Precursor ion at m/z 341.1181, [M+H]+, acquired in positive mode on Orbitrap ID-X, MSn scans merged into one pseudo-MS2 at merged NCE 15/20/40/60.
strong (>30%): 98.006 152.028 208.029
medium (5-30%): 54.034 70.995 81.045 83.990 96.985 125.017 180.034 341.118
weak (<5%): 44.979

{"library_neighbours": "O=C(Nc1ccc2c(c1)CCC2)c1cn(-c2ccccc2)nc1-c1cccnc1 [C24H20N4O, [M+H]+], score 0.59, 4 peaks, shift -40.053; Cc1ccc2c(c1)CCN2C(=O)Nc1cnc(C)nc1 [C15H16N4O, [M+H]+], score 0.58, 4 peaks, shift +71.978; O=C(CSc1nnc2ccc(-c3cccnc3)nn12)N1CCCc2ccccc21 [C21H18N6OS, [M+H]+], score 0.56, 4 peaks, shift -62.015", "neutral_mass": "340.1106", "formula": "C16H16N6OS", "smiles": "Cn1nnc2c(SCC(=O)N3CCCc4ccccc43)ncnc21"}
